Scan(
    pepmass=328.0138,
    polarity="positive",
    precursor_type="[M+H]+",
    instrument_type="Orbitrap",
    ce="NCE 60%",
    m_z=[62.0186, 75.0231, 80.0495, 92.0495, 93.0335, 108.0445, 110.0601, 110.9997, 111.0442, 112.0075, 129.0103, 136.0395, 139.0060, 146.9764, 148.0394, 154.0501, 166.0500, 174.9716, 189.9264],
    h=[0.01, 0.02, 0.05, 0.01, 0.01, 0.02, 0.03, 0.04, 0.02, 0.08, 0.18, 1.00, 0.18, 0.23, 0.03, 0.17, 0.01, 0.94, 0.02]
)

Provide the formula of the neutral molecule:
C14H11Cl2NO4
Detected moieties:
carboxylic acid; phenol; aniline nitrogen; benzene ring; aryl chloride
Predicted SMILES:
O=C(O)c1ccc(NCc2cc(Cl)cc(Cl)c2O)cc1O
